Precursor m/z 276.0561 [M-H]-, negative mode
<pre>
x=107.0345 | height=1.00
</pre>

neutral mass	277.0633
formula	C11H11N5O2S
groups	imidazole, thiazole
smiles	Cc1csc(=O)n1CCc1nc(-c2c[nH]cn2)no1
instrument	Bruker timsTOF Pro 2
collision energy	20 eV
ccs	225.4
